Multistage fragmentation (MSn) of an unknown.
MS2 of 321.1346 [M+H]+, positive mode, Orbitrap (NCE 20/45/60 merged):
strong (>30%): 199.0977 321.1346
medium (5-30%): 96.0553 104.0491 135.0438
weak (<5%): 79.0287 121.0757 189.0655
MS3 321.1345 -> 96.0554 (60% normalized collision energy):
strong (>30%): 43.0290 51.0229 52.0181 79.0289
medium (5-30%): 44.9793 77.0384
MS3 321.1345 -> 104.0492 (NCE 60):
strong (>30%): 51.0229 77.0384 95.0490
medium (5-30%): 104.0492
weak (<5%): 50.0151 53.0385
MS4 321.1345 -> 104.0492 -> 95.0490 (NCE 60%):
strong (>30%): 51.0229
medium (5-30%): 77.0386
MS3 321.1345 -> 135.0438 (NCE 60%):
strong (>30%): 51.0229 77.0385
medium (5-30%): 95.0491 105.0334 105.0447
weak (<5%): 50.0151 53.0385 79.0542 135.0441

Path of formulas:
C18H17N4O2+ -(C10H10N4)-> C8H7O2+
What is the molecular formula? C18H16N4O2. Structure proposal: O1COc2ccc(Cc3c(N)nc(-c4ccccc4)nc3N)cc21.
